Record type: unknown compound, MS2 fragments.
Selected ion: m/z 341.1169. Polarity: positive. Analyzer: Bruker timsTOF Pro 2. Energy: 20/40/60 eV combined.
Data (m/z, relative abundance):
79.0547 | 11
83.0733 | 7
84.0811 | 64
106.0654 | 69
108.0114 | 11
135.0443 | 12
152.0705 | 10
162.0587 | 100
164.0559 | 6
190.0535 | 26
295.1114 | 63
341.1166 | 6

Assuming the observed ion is [M+H]+, M is 341.1169 - 1.0073 = 340.1096 Da.
83 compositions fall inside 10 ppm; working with C15H20N2O5S (+1.0 ppm; RDBE 7).
How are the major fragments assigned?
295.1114 C14H19N2O3S+, loss of formic acid (or H2O + CO) (CH2O2)
190.0535 C7H12NO3S+, loss of C8H9NO2
162.0587 C6H12NO2S+, loss of C9H9NO3
135.0443 C8H7O2+, loss of C7H14N2O3S
108.0114 C2H6NO2S+, loss of C13H15NO3
106.0654 C7H8N+, loss of C8H13NO5S
84.0811 C5H10N+, loss of C10H11NO5S; tetrahydropyridinium (piperidine type)
Cleaved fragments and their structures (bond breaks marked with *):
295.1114 *C(NC(=O)C1CCCN(S(C)(=O)=O)C1)c1ccccc1
190.0535 *C(=O)C1CCCN(S(C)(=O)=O)C1
162.0587 *C1CCCN(S(C)(=O)=O)C1
135.0443 *C(C(=O)O)c1ccccc1
Result: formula C15H20N2O5S, SMILES CS(=O)(=O)N1CCCC(C(=O)NC(C(=O)O)c2ccccc2)C1
